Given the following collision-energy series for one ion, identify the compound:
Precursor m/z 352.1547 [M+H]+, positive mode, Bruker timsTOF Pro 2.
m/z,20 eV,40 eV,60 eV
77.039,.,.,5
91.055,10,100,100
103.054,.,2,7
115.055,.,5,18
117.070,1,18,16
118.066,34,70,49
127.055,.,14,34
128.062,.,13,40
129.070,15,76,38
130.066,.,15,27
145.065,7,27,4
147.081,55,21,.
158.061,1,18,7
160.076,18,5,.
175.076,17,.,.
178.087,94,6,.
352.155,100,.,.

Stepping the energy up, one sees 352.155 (C21H22NO4+) lose its lead to 91.055 (C7H7+).
Fragments: 178.087 C10H12NO2+; 175.076 C11H11O2+; 160.076 C10H10NO+; 158.061 C10H8NO+; 147.081 C10H11O+; 145.065 C10H9O+; 130.066 C9H8N+; 129.070 C10H9+
Formula: C21H21NO4
Smiles: O=C(O)CC1CN(C(=O)C2COCC2c2ccccc2)c2ccccc21
